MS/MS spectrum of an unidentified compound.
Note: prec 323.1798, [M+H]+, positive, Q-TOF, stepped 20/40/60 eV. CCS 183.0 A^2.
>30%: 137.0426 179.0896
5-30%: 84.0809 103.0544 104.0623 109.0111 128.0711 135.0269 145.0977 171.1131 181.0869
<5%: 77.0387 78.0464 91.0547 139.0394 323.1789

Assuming [M+H]+, subtracting the adduct gives 323.1798 - 1.0073 = 322.1725 Da for the neutral.
Taking C17H26N2O2S from the 28 candidates at 10 ppm (+3.2 ppm error, RDBE 6).
Key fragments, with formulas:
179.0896 C11H15S+, loss of C6H12N2O2
137.0426 C8H9S+, loss of C9H18N2O2
135.0269 C8H7S+, loss of C9H20N2O2
104.0623 C8H8+, loss of C9H19N2O2S
103.0544 C8H7+, loss of C9H20N2O2S
Our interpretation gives 3-hydroxy-N-{1-[4-(propan-2-ylsulfanyl)phenyl]ethyl}piperidine-1-carboxamide (C17H26N2O2S): CC(C)Sc1ccc(C(C)NC(=O)N2CCCC(O)C2)cc1
